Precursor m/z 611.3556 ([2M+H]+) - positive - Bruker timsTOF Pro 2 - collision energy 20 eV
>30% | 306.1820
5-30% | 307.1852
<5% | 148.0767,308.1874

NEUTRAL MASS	305.1739
FORMULA	C16H23N3O3
FRAGMENTS	306.1820 C16H24N3O3+
SMILES	c1cccc2c1C(C(=O)N1CCC(O)(CN)CC1)NCCO2
NAME	4-(aminomethyl)-1-(2,3,4,5-tetrahydro-1,4-benzoxazepine-5-carbonyl)piperidin-4-ol
